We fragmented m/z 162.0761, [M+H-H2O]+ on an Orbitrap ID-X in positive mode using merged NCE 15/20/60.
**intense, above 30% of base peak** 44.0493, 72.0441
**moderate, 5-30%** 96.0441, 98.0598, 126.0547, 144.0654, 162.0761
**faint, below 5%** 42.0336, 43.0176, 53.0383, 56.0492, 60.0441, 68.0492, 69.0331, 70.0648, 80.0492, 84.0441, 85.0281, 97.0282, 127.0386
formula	C6H13NO5
class	Organooxygen compounds / Carbohydrates and carbohydrate conjugates
name	D-Galactosamine
smiles	NC1C(O)OC(CO)C(O)C1O
reported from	Escherichia coli
